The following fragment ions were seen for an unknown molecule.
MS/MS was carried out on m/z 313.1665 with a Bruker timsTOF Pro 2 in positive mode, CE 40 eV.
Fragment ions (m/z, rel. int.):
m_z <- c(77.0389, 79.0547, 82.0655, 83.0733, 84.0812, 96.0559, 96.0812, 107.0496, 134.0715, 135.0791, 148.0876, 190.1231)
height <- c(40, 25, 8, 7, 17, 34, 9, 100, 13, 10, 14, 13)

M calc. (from [M+H]+): 313.1665 - 1.0073 = 312.1592 Da
formula_candidates=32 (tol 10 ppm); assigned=C17H20N4O2; error=+1.9 ppm; rdbe=10
Reading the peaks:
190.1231 C12H16NO+, loss of C5H5N3O
148.0876 C8H10N3+, loss of C9H11NO2
134.0715 C7H8N3+, loss of C10H13NO2
107.0496 C7H7O+, loss of C10H14N4O
96.0812 C6H10N+, loss of C11H11N3O2
96.0559 C4H6N3+, loss of C13H15NO2
84.0812 C5H10N+, loss of C12H11N3O2; tetrahydropyridinium (piperidine type)
79.0547 C6H7+, loss of C11H14N4O2
77.0389 C6H5+, loss of C11H16N4O2; phenyl
Cleaved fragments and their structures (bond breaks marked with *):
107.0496 *COc1ccccc1
96.0559 *Nc1cccnn1
84.0812 *C1CCN(*)CC1
79.0547 *c1ccccc1
Everything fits O=C(COc1ccccc1)N1CCC(Nc2cccnn2)CC1, a C17H20N4O2 molecule.
